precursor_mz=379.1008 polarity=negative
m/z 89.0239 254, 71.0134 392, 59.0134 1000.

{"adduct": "[M+Cl]-", "candidate_formulas": "C11H26Cl2N6S (-0.8 ppm), C12H24O11 (-1.3 ppm), C15H27Cl2FO3 (-2.1 ppm); 32 CHNOPSFCl formulas within 5 ppm", "formula": "C12H24O11", "fragments": "89.0239 C3H5O3-, 71.0134 C3H3O2-, 59.0134 C2H3O2-", "groups": "alcohol; glycoside", "smiles": "OCC(O)C(O)C(OC1OC(CO)C(O)C(O)C1O)C(O)CO", "reported_from": "Helianthus annuus", "instrument": "Orbitrap ID-X", "collision_energy": "NCE 60%"}
